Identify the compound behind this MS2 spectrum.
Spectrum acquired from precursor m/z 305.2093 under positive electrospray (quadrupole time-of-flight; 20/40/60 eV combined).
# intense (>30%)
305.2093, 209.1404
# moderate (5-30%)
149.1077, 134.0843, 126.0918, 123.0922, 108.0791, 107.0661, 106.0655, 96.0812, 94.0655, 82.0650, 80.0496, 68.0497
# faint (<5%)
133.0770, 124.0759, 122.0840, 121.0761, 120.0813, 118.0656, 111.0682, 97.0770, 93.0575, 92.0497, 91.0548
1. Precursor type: [M+H]+
2. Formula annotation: C15H24N6O
3. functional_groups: methoxy, tertiary amine, pyrrolidine, pyrazole
4. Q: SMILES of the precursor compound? C1C(c2cn(C)nn2)C(OC)CN1CCn1nc(C)cc1C
5. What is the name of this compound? 4-[(3S,4S)-1-[2-(3,5-dimethyl-1H-pyrazol-1-yl)ethyl]-4-methoxypyrrolidin-3-yl]-1-methyl-1H-1,2,3-triazole
